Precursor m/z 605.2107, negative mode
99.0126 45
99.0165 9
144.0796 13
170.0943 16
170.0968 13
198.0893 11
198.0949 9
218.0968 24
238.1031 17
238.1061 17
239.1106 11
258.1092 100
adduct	[2M-H]-
formula	C14H16F3NO3
fragments	170.0968 C12H12N-; 99.0126 C4H2FNO-
rdbe	6
smiles	CC(C)(C(=O)O)c1ccc(NC(=O)CCC(F)(F)F)cc1
name	2-methyl-2-[4-(4,4,4-trifluorobutanamido)phenyl]propanoic acid
instrument	Bruker timsTOF Pro 2
collision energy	60 eV
ccs	235.7
